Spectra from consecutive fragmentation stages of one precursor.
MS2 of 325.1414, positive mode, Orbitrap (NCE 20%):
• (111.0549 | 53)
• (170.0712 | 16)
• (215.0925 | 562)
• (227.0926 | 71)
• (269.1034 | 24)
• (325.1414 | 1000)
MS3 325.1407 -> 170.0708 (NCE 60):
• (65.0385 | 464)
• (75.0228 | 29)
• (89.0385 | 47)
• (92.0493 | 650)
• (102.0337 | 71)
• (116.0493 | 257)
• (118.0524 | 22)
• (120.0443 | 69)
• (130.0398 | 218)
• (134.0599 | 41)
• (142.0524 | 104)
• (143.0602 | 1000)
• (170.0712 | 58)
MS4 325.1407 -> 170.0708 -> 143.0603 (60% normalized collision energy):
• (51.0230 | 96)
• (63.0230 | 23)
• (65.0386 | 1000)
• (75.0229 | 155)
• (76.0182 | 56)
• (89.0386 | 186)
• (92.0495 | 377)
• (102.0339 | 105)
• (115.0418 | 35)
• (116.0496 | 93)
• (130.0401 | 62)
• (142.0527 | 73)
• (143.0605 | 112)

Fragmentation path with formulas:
C16H17N6O2+ -(C6H9N3O2)-> C10H8N3+ -(CHN)-> C9H7N2+
{"adduct": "[M+H]+", "formula": "C16H16N6O2", "smiles": "Cc1noc(CCN2CC(O)=C(c3nc4ccccc4[nH]3)C2=N)n1"}
